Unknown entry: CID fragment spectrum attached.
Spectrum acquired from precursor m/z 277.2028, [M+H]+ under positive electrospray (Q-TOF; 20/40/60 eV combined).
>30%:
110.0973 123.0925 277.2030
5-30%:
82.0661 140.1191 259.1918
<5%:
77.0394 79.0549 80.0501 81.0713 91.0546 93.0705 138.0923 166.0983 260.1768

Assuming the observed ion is [M+H]+, M is 277.2028 - 1.0073 = 276.1955 Da.
Candidates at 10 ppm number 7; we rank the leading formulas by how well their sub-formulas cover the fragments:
C15H24N4O +1.9 ppm, 100%
C8H21FN10 +7.4 ppm, 92%
C13H29N2O2P -4.1 ppm, 64%
C12H25FN4O2 -2.3 ppm, 63%
C14H29ClN2O -4.8 ppm, 20%
Unlike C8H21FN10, C15H24N4O can explain m/z 259.1918, namely as C15H23N4+.
Most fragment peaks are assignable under C15H24N4O, so it is kept (+1.9 ppm, RDBE 6).
Formulas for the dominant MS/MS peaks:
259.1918 C15H23N4+, loss of water (H2O)
140.1191 C7H14N3+, loss of C8H11NO
138.0923 C8H12NO+, loss of C7H13N3
123.0925 C7H11N2+, loss of C8H14N2O
110.0973 C7H12N+, loss of C8H13N3O
82.0661 C5H8N+, loss of C10H17N3O
Record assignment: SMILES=Cc1cc(CCNC(=O)C23CCCC2NCC3)nn1C; formula=C15H24N4O
